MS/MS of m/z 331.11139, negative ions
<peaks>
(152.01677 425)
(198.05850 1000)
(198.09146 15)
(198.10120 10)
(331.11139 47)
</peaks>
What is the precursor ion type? [M-H]-
Formula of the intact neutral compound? C17H20N2O3S
Assign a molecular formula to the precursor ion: C17H19N2O3S-
Fragment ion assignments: 198.05850 C9H12NO2S-, 152.01677 C7H6NOS-
Compound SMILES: CCOC(=O)c1c(NC(=O)Nc2ccccc2C)sc(C)c1C
Which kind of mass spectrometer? Orbitrap ID-X
CE: 15% (normalized)
